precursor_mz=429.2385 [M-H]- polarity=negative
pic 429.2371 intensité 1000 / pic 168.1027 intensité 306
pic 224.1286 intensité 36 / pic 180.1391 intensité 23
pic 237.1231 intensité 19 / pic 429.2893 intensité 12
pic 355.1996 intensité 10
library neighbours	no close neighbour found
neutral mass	430.2468
candidate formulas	C19H35ClN6O3 (-0.3 ppm), C14H36Cl2N10O (+1.7 ppm), C24H34N2O5 (-2.3 ppm), C20H35F5N2S (+3.9 ppm), C17H40ClN4O4P (-4.2 ppm); 43 CHNOPSFCl formulas within 5 ppm
formula	C24H34N2O5
class	Carboxylic acids and derivatives / Amino acids, peptides, and analogues
name	trandolapril
smiles	CCOC(=O)C(CCc1ccccc1)NC(C)C(=O)N1C(C(=O)O)CC2CCCCC21
instrument	Orbitrap ID-X
collision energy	NCE 20
